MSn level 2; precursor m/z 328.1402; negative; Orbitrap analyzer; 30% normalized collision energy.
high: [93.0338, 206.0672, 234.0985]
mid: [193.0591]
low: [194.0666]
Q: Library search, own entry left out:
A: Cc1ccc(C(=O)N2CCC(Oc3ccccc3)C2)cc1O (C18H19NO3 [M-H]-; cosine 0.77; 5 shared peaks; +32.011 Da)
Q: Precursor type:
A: [M-H]-
Q: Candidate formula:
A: C16H19N5O3
Q: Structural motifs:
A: benzene ring, imidazole, pyrimidine
Q: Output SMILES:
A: Cn1c(=O)c2c(nc(N)n2CCCOc2ccccc2)n(C)c1=O
